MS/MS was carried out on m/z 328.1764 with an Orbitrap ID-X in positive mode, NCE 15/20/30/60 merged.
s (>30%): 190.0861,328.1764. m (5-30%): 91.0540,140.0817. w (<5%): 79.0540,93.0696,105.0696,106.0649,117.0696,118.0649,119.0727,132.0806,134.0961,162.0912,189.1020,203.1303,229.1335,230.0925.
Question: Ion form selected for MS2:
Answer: [M+H]+
Question: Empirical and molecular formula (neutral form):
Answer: C17H21N5O2
Question: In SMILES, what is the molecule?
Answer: O=C(c1ccc(N2CCOCC2)cc1)N1CC(Cn2ccnn2)C1
